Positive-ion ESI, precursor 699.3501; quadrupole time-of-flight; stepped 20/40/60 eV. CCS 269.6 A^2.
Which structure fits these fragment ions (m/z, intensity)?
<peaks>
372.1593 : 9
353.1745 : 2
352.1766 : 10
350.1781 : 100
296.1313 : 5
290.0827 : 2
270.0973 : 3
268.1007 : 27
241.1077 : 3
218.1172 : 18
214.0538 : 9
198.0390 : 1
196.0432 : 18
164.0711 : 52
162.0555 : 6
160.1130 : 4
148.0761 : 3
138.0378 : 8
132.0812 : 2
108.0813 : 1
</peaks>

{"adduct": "[2M+H]+", "formula": "C19H27NO3S", "precursor_ion": "C38H55N2O6S2+", "fragments": "350.1781 C19H28NO3S+; 268.1007 C13H18NO3S+; 218.1172 C13H16NO2+; 196.0432 C9H10NO2S+; 164.0711 C9H10NO2+", "smiles": "O=C(COCC1CC1)Nc1cccc(CS(=O)C2CCCCC2)c1", "name": "N-{3-[(cyclohexanesulfinyl)methyl]phenyl}-2-(cyclopropylmethoxy)acetamide"}
